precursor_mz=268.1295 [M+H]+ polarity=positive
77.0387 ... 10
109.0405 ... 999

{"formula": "C12H17N3O4", "smiles": "O=C(O)C1(CNC(=O)c2cc(C)[nH]n2)CCOCC1", "instrument": "Bruker timsTOF Pro 2", "collision_energy": "60 eV", "ccs": "159.3"}
